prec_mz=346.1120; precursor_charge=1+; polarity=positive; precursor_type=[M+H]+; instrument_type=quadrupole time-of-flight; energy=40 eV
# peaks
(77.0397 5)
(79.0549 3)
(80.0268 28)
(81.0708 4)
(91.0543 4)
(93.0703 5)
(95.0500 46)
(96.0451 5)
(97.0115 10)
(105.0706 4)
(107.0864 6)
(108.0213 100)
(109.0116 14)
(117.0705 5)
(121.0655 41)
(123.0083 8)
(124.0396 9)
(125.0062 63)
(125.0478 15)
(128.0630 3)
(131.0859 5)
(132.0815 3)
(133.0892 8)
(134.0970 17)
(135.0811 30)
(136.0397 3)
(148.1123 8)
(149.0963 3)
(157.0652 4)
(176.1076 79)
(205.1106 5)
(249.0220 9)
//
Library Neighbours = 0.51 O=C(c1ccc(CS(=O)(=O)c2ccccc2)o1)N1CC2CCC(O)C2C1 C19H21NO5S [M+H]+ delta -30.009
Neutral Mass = 345.1035
Formula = C18H19NO4S
Smiles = O=C(NC12CCCC1C2)c1ccc(CS(=O)(=O)c2ccccc2)o1
